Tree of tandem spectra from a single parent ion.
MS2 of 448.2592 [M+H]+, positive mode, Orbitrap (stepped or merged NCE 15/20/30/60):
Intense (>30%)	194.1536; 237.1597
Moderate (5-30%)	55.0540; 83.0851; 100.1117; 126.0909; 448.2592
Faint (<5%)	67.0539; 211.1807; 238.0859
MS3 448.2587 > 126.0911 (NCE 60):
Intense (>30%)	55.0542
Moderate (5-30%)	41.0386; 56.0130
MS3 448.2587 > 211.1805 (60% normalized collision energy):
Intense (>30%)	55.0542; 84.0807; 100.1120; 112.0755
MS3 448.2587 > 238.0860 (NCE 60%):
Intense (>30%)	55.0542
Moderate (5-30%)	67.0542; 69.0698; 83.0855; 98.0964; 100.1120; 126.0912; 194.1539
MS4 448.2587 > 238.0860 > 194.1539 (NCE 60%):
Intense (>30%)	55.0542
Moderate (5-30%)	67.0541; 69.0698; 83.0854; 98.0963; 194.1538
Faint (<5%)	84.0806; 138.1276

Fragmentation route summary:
C27H34N3O3+ -(C20H22N2O2)-> C7H12NO+
C27H34N3O3+ -(C15H11NO2)-> C12H23N2O+
C27H34N3O3+ -(C12H22N2O)-> C15H12NO2+
FORMULA: C27H33N3O3
SMILES: CC1CCN(C(=O)C2CCN(C(=O)Nc3cccc(-c4ccc5c(c4)CCO5)c3)CC2)CC1
